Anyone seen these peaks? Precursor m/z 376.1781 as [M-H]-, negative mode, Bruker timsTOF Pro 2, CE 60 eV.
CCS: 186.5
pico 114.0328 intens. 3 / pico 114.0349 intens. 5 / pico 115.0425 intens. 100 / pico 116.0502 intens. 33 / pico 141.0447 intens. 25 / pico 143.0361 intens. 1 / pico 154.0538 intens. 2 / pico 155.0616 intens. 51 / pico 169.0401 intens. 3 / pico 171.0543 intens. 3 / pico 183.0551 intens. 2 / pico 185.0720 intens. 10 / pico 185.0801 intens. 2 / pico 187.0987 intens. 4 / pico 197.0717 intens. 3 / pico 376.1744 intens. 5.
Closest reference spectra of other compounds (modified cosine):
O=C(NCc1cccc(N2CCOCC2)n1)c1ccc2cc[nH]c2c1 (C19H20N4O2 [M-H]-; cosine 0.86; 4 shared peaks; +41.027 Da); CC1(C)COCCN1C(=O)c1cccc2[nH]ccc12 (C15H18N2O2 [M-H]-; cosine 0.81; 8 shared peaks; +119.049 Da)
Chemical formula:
C21H23N5O2
MS2 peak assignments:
155.0616 C10H7N2-; 116.0502 C8H6N-; 115.0425 C8H5N-
Substructure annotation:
amide, benzene ring, indole, morpholine, pyrrolidine, pyrimidine
What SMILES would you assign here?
O=C(c1ccc2[nH]ccc2c1)N1CCOC(c2ccnc(N3CCCC3)n2)C1
